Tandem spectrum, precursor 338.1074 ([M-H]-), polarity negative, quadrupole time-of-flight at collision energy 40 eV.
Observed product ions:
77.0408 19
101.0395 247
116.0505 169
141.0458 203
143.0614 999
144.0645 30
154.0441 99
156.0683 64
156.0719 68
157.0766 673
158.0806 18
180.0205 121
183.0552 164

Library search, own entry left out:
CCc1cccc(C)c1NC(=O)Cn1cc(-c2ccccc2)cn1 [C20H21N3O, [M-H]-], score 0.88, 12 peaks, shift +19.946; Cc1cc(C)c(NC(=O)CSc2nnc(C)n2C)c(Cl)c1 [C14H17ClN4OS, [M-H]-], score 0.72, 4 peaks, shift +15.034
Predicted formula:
C19H18ClN3O
Output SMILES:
Cc1cc(C)c(NC(=O)Cn2cc(-c3ccccc3)cn2)c(Cl)c1
